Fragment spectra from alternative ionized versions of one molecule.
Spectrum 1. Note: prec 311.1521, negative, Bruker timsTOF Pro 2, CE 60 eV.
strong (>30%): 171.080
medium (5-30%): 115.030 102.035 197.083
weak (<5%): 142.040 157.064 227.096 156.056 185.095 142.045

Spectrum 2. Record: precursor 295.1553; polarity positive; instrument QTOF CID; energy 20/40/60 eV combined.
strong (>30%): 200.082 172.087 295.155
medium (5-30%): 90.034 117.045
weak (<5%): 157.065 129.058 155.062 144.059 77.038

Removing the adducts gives 312.1594 from 311.1521 as [M-H]-, 312.1586 from 295.1553 as [M+H-H2O]+.
Q: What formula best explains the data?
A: C17H20N4O2
Q: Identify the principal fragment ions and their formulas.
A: from the [M+H-H2O]+ precursor, 200.082 C11H10N3O+; 172.087 C10H10N3+; 157.065 C11H9O+; 90.034 C6H4N+
Q: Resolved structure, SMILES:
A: CCc1nc(-c2ccc(C(=O)N3CC(O)C4(CC4)C3)cc2)n[nH]1
